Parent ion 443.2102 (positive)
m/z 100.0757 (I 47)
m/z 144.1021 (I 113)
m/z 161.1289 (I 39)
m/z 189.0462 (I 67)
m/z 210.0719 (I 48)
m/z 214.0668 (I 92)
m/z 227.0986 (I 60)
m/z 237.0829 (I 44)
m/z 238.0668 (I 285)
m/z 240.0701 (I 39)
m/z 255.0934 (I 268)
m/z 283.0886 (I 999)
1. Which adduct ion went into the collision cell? [M+H]+
2. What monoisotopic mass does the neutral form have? 442.2016
3. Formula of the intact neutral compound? C23H27FN4O4
4. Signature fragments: 100.0757 = methylene-morpholinium
5. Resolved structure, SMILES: Cc1[nH]c(C=C2C(=O)Nc3ccc(F)cc32)c(C)c1C(=O)NCC(O)CN1CCOCC1
6. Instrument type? Orbitrap ID-X
7. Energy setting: NCE 60%
